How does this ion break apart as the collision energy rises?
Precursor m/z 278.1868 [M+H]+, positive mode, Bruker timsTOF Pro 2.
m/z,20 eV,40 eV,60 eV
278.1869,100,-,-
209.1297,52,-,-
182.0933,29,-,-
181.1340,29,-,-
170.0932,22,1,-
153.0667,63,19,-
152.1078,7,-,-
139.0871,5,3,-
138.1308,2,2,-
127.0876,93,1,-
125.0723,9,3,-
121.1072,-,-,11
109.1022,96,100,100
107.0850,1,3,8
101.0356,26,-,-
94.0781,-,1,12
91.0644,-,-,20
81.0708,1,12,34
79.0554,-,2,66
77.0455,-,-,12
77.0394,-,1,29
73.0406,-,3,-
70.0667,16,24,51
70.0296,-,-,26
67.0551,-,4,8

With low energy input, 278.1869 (C15H24N3O2+) is the prominent product ion; with high energy input, 109.1022 (C8H13+) is.
FORMULA: C15H23N3O2
SMILES: O=C(NC1CC12CCCCC2)N1CC(=O)N(C2CC2)C1
